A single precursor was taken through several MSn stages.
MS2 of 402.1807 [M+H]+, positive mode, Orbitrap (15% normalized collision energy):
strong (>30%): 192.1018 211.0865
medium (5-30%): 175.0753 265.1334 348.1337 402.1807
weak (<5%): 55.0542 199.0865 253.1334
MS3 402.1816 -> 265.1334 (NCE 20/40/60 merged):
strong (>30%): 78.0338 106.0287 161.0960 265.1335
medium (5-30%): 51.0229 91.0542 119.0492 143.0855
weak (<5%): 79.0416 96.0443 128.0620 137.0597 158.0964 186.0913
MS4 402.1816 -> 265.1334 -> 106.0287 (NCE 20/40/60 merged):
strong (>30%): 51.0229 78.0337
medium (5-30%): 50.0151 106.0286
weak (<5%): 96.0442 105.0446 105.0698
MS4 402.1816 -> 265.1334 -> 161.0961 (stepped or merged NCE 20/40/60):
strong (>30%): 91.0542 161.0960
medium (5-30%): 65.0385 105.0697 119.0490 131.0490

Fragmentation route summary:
C24H24N3O3+ -(C7H7NO2)-> C17H17N2O+ -(C11H13N)-> C6H4NO+
formula: C24H23N3O3
smiles: O=C(Nc1ccc(CNC(=O)c2ccccc2OCC2CC2)cc1)c1ccncc1
